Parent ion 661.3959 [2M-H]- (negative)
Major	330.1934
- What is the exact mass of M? 331.2008
- Write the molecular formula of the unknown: C17H25N5O2
- What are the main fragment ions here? 330.1934 C17H24N5O2-
- MS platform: Bruker timsTOF Pro 2
- Collision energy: 20 eV
- Collision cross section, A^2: 257.7
